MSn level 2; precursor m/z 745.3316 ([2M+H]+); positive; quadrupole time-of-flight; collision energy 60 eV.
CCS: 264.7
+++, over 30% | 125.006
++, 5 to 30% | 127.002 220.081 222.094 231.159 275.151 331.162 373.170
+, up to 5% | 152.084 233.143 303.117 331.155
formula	C19H24N4O2S
smiles	CC(=O)N(Cc1cncnc1)C1CCCN(C(=O)c2ccc(C)s2)CC1
